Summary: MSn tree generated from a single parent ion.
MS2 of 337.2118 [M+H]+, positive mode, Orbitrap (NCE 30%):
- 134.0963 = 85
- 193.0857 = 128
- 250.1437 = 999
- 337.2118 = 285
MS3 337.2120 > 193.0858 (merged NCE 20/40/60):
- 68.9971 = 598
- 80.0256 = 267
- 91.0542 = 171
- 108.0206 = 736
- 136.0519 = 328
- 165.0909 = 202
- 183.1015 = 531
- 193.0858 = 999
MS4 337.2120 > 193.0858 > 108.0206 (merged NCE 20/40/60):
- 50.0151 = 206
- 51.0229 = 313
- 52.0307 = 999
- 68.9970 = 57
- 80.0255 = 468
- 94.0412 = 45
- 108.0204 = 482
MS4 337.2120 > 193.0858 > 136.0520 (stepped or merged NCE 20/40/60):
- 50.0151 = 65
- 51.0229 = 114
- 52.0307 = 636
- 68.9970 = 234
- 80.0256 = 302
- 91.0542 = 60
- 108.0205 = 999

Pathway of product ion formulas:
C18H29N2O4+ -(C7H16N2O)-> C11H13O3+ -(C3H5O)-> C8H8O2+
Formula	C18H28N2O4
Smiles	CCOc1cc(OCC)cc(C(=O)NCCCN2CCOCC2)c1
